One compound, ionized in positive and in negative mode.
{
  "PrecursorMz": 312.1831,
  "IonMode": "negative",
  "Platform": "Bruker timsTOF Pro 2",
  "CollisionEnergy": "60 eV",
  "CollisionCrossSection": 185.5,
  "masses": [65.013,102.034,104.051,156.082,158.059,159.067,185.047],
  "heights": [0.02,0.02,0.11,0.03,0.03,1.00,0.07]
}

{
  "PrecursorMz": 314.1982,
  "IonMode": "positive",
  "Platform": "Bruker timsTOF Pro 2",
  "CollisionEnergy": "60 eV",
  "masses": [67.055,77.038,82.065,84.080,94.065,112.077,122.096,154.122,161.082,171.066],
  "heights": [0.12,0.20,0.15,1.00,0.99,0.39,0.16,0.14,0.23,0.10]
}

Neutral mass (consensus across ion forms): 313.1904 from 312.1831 as [M-H]-, 313.1909 from 314.1982 as [M+H]+
- Neutral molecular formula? C17H23N5O
- Peak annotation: from the [M+H]+ precursor, 161.082 C8H9N4+; 112.077 C6H10NO+; 94.065 C6H8N+; 84.080 C5H10N+; 77.038 C6H5+
- Common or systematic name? 1-(propan-2-yl)-N-[3-(pyridin-4-yl)-1H-pyrazol-5-yl]piperidine-4-carboxamide
- What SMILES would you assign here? CC(C)N1CCC(C(=O)Nc2cc(-c3ccncc3)n[nH]2)CC1
